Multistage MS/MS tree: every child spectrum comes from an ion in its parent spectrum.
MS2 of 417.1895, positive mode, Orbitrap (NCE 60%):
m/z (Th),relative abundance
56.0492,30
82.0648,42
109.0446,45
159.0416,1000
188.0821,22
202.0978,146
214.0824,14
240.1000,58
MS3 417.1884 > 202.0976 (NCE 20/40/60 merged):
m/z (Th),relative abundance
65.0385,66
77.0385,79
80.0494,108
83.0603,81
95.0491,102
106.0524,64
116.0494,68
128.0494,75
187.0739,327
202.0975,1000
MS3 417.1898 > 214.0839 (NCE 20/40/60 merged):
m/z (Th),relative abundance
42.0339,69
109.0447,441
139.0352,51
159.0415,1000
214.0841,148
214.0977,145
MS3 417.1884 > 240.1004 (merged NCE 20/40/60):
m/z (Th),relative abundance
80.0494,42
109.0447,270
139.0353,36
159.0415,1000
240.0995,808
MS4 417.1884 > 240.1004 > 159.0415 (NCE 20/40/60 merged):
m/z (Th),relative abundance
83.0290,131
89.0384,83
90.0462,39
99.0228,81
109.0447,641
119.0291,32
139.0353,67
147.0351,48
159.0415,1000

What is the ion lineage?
C22H24F3N4O+ -(C11H12F3N)-> C11H12N3O+
C22H24F3N4O+ -(C11H13N3O)-> C11H11F3N+
C22H24F3N4O+ -(C9H11N3O)-> C13H13F3N+ -(C5H7N)-> C8H6F3+
Which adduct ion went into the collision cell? [M+H]+. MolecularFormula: C22H23F3N4O. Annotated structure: Cn1nc(C2CCN(Cc3cccc(C(F)(F)F)c3)CC2)n(-c2ccccc2)c1=O.
